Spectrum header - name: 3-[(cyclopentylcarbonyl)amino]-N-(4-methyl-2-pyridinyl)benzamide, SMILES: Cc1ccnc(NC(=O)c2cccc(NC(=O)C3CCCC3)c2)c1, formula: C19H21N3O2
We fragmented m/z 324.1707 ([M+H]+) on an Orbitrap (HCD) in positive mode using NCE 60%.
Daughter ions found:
65.038 11 C5H5+
69.069 51 C5H9+
92.049 19 C6H6N+
97.064 37 C6H9O+
106.065 3 C7H8N+
110.060 100 C6H8NO+
120.044 18 C7H6NO+
121.028 3
129.044 13 C8H5N2+
143.085 4
155.060 3 C10H7N2+
160.112 9 C11H14N+
170.096 3 C12H12N+
188.107 10 C12H14NO+
197.107 4
206.117 8
210.102 5 C13H12N3+
216.102 83 C13H14NO2+
225.066 6 C13H9N2O2+
306.160 2 C19H20N3O+
